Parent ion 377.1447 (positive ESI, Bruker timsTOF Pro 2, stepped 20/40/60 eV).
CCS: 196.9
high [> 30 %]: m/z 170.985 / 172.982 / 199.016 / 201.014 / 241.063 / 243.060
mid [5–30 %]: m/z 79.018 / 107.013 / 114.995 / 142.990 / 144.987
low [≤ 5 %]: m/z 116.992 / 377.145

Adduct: [M+H]+
Neutral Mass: 376.1365
Precursor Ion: C17H24ClF2N2O3+
Formula: C17H23ClF2N2O3
Groups: amide; secondary amine; benzene ring; piperazine; aryl chloride
Smiles: CCCOc1c(Cl)cc(C(=O)N2CCNCC2C(F)F)cc1OCC
Name: 1-(3-chloro-5-ethoxy-4-propoxybenzoyl)-2-(difluoromethyl)piperazine
